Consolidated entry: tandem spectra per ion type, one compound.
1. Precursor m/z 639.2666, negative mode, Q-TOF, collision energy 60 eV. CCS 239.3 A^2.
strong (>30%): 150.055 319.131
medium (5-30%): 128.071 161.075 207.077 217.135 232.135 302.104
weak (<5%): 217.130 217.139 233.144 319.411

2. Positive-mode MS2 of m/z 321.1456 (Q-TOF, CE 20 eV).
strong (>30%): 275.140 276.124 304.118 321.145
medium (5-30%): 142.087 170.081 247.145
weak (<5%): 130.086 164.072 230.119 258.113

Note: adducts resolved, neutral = 320.1369 from 639.2666 as [2M-H]-, 320.1383 from 321.1456 as [M+H]+.
What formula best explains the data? C16H20N2O5
Major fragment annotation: from the [M+H]+ precursor, 304.118 C16H18NO5+, 276.124 C15H18NO4+, 275.140 C15H19N2O3+, 247.145 C14H19N2O2+, 170.081 C8H12NO3+
Give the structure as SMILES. CC1(C(=O)O)CCN(C(=O)COc2ccc(CC(N)=O)cc2)C1
